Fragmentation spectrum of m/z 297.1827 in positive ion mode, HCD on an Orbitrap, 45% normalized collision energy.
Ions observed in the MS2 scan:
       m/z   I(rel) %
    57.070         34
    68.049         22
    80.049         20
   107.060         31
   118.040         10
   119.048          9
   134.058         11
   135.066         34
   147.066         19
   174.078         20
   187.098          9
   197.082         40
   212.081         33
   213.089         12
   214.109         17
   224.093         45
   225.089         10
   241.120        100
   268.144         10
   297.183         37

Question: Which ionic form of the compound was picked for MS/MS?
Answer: [M+H]+
Question: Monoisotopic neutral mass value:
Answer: 296.1749
Question: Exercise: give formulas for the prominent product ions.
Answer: 241.120 C12H13N6+, 224.093 C12H10N5+, 135.066 C6H7N4+
Question: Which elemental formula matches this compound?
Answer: C16H20N6
Question: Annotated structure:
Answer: CC(C)Cn1ncc(Nc2ncnc3[nH]ccc23)c1C1CC1
